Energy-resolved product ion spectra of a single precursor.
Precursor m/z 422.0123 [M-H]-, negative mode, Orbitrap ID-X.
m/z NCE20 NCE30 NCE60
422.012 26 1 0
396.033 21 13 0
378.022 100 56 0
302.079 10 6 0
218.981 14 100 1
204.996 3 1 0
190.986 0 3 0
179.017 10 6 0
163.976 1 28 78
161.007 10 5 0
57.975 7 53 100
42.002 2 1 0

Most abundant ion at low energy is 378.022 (C18H11F3NOS2-); at high energy it is 57.975 (CNS-).
Label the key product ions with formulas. 378.022 C18H11F3NOS2-, 302.079 C17H11F3NO-, 179.017 C9H7O2S-, 163.976 C8H4S2-, 57.975 CNS-
Formula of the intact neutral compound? C19H12F3NO3S2
So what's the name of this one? CY-09
Structure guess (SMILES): O=C(O)c1ccc(C=C2SC(=S)N(Cc3cccc(C(F)(F)F)c3)C2=O)cc1
